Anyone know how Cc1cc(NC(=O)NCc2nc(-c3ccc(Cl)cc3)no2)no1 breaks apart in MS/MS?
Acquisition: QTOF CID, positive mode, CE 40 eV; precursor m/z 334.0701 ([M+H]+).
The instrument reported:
big peaks: 125.0350 | mid-size peaks: 69.9925, 83.0240, 99.0558, 153.0222 | small peaks: 69.0446, 97.0396, 110.9992, 154.0613, 179.0013
